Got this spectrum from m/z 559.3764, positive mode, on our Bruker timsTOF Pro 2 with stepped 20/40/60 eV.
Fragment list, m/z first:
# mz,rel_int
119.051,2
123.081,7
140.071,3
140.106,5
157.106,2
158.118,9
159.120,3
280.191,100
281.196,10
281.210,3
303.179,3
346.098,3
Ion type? [2M+H]+
Best-fit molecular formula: C16H25NO3
Please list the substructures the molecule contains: carboxylic acid, amide, piperidine
Library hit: 3-{1-[2-(cyclohex-1-en-1-yl)acetyl]piperidin-3-yl}propanoic acid
Inferred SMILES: O=C(O)CCC1CCCN(C(=O)CC2=CCCCC2)C1
